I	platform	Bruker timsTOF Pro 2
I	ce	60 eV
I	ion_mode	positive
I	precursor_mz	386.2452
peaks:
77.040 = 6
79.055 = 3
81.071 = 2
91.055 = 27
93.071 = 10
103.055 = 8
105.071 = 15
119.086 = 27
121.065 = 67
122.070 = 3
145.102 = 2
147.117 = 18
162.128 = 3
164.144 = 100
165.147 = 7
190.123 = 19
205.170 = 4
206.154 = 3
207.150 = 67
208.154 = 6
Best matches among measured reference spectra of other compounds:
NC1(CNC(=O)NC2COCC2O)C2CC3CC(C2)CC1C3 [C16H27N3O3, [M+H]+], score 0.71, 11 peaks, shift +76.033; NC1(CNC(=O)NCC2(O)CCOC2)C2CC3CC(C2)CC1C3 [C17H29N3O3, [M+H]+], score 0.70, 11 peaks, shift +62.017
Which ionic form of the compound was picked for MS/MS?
[M+H]+
Proposed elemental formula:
C22H31N3O3
Telltale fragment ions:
91.055 = benzyl/tropylium, 77.040 = phenyl
SMILES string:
CC(=O)NC1(CNC(=O)NCCc2ccc(O)cc2)C2CC3CC(C2)CC1C3
